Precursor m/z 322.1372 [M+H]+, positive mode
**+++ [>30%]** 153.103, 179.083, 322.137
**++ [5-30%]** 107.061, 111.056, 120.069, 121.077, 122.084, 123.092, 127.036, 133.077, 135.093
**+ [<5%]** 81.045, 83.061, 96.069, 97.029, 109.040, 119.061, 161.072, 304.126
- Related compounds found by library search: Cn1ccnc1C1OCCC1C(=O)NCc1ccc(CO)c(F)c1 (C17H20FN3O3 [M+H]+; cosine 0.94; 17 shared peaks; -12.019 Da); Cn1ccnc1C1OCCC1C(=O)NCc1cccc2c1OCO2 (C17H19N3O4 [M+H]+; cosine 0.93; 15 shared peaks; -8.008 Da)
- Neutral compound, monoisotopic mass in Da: 321.1289
- Identify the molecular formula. C16H17F2N3O2
- Write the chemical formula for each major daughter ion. 179.083 C9H11N2O2+; 127.036 C7H5F2+; 83.061 C4H7N2+
- Moieties: amide; benzene ring; imidazole; aryl fluoride
- What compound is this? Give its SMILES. Cn1ccnc1C1OCCC1C(=O)NCc1ccc(F)c(F)c1
- MS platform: Bruker timsTOF Pro 2
- Collision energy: stepped 20/40/60 eV
- CCS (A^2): 175.7
